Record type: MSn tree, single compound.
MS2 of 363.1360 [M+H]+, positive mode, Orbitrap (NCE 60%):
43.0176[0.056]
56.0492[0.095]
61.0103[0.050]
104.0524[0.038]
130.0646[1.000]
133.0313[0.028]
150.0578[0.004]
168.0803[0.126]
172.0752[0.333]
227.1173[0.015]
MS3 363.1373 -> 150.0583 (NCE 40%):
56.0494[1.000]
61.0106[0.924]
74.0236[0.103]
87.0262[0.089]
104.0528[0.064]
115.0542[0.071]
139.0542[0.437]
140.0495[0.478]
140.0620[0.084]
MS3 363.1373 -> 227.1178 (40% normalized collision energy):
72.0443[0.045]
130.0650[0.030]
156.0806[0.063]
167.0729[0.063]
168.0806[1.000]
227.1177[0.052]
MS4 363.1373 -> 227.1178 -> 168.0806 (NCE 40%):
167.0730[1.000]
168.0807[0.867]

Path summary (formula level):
C18H23N2O4S+ -(C13H11NO2)-> C5H12NO2S+
C18H23N2O4S+ -(C4H8O3S)-> C14H15N2O+ -(C2H5NO)-> C12H10N+
- Formula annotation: C18H22N2O4S
- Best-matching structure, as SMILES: CSCCC(NC(=O)CCn1cc(C(C)=O)c2ccccc21)C(=O)O
